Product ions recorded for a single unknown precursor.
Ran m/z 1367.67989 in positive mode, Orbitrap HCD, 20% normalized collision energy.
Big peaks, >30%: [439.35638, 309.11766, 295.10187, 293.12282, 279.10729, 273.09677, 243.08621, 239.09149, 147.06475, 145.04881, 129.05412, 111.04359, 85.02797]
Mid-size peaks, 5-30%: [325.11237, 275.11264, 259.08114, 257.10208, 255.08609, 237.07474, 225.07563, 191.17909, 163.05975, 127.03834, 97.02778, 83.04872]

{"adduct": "[M+H]+", "formula": "C65H106O30", "smiles": "CC1OC(OC2C(CO)OC(OCC3OC(OC(=O)C45CCC(C)(C)CC4C4=CCC6C7(C)CCC(OC8OCC(OC9OC(CO)C(O)C(O)C9O)C(O)C8OC8OC(C)C(O)C(O)C8O)C(C)(C)C7CCC6(C)C4(C)CC5)C(O)C(O)C3O)C(O)C2O)C(O)C(O)C1O", "name": "Hederacolchiside E"}
